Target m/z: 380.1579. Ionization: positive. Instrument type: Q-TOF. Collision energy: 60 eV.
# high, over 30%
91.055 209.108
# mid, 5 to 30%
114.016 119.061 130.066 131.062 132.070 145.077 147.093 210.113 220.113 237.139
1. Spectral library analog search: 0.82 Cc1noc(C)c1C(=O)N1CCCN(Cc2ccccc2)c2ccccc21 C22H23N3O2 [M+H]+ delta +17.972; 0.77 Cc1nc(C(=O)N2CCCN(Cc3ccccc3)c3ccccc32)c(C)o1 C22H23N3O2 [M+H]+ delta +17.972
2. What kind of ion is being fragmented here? [M+H]+
3. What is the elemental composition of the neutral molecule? C22H19F2N3O
4. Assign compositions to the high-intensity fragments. 114.016 C5H2F2N+
5. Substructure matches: amide, aniline nitrogen, benzene ring, pyridine, aryl fluoride
6. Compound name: 1-benzyl-5-(3,5-difluoropyridine-2-carbonyl)-2,3,4,5-tetrahydro-1H-1,5-benzodiazepine
7. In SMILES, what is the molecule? O=C(c1ncc(F)cc1F)N1CCCN(Cc2ccccc2)c2ccccc21
